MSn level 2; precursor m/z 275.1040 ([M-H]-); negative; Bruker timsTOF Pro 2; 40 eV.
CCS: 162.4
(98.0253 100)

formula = C14H16N2O4
fragments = 98.0253 C4H4NO2-
smiles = c1(NC(=O)CCN2C(=O)CCC2=O)cccc(OC)c1
